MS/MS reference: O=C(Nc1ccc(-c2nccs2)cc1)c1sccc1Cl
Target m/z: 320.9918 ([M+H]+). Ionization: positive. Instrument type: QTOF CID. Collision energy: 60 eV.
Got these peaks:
strong (>30%): 144.951 [C5H2ClOS+]
medium (5-30%): 149.030 116.957 [C4H2ClS+] 81.988 [C4H2S+] 72.985
weak (<5%): 178.032 177.048 [C9H9N2S+] 176.040 [C9H8N2S+] 175.033 [C9H7N2S+] 148.022
CCS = 172.6
